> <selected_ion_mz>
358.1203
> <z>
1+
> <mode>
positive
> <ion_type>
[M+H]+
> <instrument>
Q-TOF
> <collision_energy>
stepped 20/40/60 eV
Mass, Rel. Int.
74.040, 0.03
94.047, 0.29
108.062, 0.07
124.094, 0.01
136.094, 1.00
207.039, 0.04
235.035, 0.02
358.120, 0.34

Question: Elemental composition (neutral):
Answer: C16H18F3N3OS
Question: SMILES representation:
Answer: CCCN(CC(=O)Nc1nc(-c2ccc(F)cc2)cs1)CC(F)F
